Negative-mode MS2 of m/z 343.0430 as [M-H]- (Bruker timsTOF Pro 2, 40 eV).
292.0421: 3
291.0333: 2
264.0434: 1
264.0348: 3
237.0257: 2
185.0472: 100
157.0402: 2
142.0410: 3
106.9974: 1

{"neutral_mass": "344.0499", "formula": "C16H13ClN4OS", "fragments": "185.0472 C9H5N4O-", "smiles": "CSc1ccc(Cl)c(C(=O)Nc2cccc(-c3nnc[nH]3)c2)c1", "name": "2-chloro-5-(methylsulfanyl)-N-[3-(4H-1,2,4-triazol-3-yl)phenyl]benzamide"}
